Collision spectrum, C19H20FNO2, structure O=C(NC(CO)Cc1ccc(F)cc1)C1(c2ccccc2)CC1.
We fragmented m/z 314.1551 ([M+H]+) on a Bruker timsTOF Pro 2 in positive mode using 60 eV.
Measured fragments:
+ [up to 5%]: 83.0295
++ [5 to 30%]: 109.0452 [C7H6F+]
+++ [over 30%]: 91.0545 [C7H7+]	115.0546 [C9H7+]	117.0701 [C9H9+]
